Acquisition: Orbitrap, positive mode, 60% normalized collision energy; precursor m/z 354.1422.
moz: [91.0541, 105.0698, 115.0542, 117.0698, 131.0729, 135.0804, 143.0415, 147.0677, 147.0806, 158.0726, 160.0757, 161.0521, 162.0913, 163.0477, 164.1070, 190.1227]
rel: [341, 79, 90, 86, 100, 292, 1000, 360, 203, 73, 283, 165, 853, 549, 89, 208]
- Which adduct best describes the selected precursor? [M+H]+
- MolecularFormula: C17H18F3N3O2
- Top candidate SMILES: COc1cccc2c1CN(C(=O)C(C)n1ccc(C(F)(F)F)n1)CC2
